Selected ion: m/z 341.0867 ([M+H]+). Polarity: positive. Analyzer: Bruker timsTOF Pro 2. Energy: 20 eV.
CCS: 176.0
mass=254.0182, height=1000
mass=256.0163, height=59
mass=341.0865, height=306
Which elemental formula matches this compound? C15H21BrN2O2. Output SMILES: Cc1cc(Br)cc(C(=O)N(C)CCN2CCOCC2)c1.
